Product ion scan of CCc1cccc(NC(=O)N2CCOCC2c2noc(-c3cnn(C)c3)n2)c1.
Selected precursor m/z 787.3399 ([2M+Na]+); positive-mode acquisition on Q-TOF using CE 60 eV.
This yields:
405.165:100 173.048:5 173.043:34 86.060:33
